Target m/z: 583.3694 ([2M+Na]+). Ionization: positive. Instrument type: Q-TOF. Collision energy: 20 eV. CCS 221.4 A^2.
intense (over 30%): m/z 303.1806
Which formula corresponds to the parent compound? C14H24N4O2
